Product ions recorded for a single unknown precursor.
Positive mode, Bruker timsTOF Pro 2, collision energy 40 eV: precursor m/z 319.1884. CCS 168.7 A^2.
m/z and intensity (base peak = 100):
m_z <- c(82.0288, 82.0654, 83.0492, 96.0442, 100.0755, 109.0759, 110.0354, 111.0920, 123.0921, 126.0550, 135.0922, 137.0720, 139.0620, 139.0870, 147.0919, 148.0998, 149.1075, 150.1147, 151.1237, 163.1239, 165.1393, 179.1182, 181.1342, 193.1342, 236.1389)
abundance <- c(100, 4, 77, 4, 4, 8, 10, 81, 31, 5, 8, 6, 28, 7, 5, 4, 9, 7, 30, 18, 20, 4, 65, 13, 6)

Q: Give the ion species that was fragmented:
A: [M+H]+
Q: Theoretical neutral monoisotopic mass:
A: 318.1804
Q: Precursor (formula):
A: C15H23N6O2+
Q: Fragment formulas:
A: 181.1342 C10H17N2O+; 165.1393 C10H17N2+; 151.1237 C9H15N2+; 139.0620 C5H7N4O+; 123.0921 C7H11N2+; 111.0920 C6H11N2+; 83.0492 C5H7O+; 82.0288 C4H4NO+
Q: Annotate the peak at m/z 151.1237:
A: C9H15N2+
Q: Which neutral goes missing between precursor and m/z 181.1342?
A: C5H6N4O
Q: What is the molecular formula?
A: C15H22N6O2
Q: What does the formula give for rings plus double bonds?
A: 8
Q: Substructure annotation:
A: amide, pyrazole
Q: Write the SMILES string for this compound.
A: Cc1nn(C)c(C)c1C1OCCC1CNC(=O)c1cnnn1C
